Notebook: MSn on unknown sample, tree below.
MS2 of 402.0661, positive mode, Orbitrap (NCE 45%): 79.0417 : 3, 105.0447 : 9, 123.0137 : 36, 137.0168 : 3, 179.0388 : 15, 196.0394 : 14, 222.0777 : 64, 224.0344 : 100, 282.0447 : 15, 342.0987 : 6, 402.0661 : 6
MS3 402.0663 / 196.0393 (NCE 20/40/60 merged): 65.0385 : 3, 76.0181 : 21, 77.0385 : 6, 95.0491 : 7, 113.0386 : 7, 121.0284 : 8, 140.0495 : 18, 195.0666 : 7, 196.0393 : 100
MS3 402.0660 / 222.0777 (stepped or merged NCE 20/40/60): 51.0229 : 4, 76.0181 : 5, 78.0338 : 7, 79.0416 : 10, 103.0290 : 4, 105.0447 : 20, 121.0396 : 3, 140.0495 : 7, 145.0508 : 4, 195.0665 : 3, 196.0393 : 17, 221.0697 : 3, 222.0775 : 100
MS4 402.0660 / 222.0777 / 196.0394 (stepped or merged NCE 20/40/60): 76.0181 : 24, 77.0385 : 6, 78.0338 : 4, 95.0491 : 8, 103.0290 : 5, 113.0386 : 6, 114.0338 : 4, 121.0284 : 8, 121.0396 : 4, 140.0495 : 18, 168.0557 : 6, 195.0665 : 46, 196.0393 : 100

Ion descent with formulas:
C20H12N5O3S+, minus C8H6N4OS gives C12H6NO2+
Question: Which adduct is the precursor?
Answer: [M+H]+
Question: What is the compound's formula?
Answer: C20H11N5O3S
Question: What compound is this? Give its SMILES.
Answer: C(=C1C(=N)N2N=C(c3ccncc3)SC2=NC1=O)c1coc2ccccc2c1=O
